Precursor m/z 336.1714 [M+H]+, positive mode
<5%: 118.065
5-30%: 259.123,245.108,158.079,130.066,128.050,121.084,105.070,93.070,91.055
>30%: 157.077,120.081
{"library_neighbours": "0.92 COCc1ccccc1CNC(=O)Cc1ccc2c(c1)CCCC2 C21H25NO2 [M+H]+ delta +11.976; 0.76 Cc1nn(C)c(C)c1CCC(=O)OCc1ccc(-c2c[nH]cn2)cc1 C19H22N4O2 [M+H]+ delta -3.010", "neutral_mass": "335.1634", "formula": "C20H21N3O2", "diagnostic_ions": "91.055 = benzyl/tropylium", "smiles": "COCc1ccccc1CNC(=O)Cc1cnn(-c2ccccc2)c1", "name": "N-{[2-(methoxymethyl)phenyl]methyl}-2-(1-phenyl-1H-pyrazol-4-yl)acetamide", "instrument": "Bruker timsTOF Pro 2", "collision_energy": "40 eV", "ccs": "185.2"}
